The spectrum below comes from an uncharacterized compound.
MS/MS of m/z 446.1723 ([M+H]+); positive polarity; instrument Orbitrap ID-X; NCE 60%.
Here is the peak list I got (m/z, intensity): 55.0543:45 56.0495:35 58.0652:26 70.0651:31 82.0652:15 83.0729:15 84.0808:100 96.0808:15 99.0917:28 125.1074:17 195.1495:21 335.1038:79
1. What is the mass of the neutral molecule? 445.1647
2. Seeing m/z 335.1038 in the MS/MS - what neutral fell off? C6H9NO
3. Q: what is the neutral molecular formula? C20H26F3N3O3S
4. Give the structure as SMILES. N1(S(=O)(=O)c2ccccc2C(F)(F)F)CCCN(C2CCN(CC3CC3)C2=O)CC1
